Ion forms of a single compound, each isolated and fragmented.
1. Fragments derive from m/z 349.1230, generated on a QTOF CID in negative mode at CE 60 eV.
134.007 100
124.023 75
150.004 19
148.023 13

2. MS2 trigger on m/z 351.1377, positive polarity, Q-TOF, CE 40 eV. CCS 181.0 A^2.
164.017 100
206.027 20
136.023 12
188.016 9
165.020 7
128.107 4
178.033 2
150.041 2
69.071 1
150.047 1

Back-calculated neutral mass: 350.1303 from 349.1230 as [M-H]-, 350.1304 from 351.1377 as [M+H]+.
Question: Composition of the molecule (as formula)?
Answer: C17H22N2O4S
Question: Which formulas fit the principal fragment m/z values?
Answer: from the [M-H]- precursor, 148.023 C8H6NS-, 134.007 C7H4NS-, 124.023 C6H6NS-
Question: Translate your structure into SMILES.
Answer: OC1(CN(C)C(=O)CC2Sc3ccccc3NC2=O)CCOCC1
